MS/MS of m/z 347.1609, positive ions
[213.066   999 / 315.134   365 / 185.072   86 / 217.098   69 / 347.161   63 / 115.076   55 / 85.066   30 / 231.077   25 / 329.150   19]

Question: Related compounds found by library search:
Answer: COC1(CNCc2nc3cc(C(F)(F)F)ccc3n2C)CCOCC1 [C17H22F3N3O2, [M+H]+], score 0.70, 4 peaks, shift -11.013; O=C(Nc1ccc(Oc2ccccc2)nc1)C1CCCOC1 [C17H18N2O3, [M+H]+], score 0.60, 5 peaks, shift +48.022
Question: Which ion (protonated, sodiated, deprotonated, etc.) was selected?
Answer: [M+H]+
Question: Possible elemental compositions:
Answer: C9H24F2N8S2 (+0.8 ppm), C18H22N2O5 (+2.2 ppm), C16H27O6P (-2.6 ppm), C13H22F4N2O4 (+5.9 ppm), C15H26N2O5S (-7.6 ppm); 67 CHNOPSFCl formulas within 10 ppm
Question: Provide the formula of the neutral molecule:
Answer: C18H22N2O5
Question: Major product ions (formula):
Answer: 315.134 C17H19N2O4+; 217.098 C12H13N2O2+; 213.066 C12H9N2O2+; 185.072 C11H9N2O+; 115.076 C6H11O2+
Question: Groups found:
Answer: ester; amide; methoxy; benzene ring; indole
Question: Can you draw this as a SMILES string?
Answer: COC(=O)c1c(NC(=O)COCC2CCCO2)c2ccccc2n1C
Question: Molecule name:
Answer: methyl 1-methyl-3-{2-[(oxolan-2-yl)methoxy]acetamido}-1H-indole-2-carboxylate
Question: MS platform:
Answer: Bruker timsTOF Pro 2
Question: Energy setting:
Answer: 20 eV
Question: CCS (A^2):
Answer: 181.4
